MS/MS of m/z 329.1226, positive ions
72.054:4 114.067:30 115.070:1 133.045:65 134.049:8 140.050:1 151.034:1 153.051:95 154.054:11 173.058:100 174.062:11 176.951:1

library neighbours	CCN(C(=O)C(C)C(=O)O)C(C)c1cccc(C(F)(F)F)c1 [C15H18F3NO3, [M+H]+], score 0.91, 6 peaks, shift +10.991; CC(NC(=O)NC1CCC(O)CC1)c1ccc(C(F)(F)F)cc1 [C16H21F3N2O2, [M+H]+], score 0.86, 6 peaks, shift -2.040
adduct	[M+H]+
candidate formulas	C14H15F3N4O2 (+1.9 ppm), C12H12N10O2 (+2.6 ppm), C12H14F6N4 (+9.3 ppm); 60 CHNOPSFCl formulas within 10 ppm
formula	C14H15F3N4O2
fragments	173.058 C9H8F3+, 153.051 C9H7F2+, 114.067 C4H8N3O+, 72.054 C2H6N3+
smiles	Cc1nc(CNC(=O)NCc2ccccc2CC(F)(F)F)no1
instrument	Bruker timsTOF Pro 2
collision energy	40 eV
ccs	167.8
